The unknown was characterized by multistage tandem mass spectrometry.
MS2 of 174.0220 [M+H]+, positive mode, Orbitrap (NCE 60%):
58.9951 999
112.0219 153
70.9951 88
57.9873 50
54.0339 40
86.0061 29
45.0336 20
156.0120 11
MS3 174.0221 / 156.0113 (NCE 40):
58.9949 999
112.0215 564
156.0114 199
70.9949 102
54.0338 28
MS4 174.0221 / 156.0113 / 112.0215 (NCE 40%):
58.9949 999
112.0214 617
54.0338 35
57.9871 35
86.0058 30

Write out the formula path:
C6H8NO3S+, minus H2O gives C6H6NO2S+, minus CO2 gives C5H6NS+
{"formula": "C6H7NO3S", "smiles": "OC(=O)c1cnc(C(C)O)s1"}
